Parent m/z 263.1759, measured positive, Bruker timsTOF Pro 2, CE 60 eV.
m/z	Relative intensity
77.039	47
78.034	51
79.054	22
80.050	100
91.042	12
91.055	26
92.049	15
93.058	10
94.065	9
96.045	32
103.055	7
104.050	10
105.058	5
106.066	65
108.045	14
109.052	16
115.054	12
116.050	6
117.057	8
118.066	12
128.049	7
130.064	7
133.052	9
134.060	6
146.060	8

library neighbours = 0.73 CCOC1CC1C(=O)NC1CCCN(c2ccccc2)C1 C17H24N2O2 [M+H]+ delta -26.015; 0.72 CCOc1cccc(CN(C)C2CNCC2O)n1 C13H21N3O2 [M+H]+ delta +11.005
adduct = [M+H]+
neutral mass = 262.1681
candidate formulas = C8H22N8S (-0.7 ppm), C15H22N2O2 (+1.9 ppm), C12H23FN2O3 (-2.5 ppm), C10H23ClN6 (+5.2 ppm), C8H19FN8O (+7.8 ppm); 7 CHNOPSFCl formulas within 10 ppm
formula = C15H22N2O2
smiles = CC1OCCC1NCc1ccnc(OC2CCC2)c1
